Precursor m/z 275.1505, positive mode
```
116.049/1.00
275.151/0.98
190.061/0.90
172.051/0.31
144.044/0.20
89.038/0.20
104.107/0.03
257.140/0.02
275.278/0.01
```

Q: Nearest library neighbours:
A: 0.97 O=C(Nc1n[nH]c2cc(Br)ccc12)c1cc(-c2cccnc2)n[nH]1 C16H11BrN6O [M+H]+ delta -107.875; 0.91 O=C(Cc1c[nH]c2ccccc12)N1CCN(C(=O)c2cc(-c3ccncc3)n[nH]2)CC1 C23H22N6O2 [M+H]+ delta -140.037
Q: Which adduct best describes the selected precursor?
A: [M+H]+
Q: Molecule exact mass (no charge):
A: 274.1430
Q: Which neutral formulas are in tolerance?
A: C6H20ClFN8O (-0.1 ppm), C14H18N4O2 (+0.9 ppm), C9H21F3N4S (-2.5 ppm); 7 CHNOPSFCl formulas within 5 ppm
Q: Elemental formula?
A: C14H18N4O2
Q: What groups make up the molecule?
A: amide; alcohol; pyridine; pyrazole
Q: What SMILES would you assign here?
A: CC(C)C(CO)NC(=O)c1cc(-c2ccncc2)n[nH]1
Q: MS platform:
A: Orbitrap ID-X
Q: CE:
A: NCE 20/30/60 merged
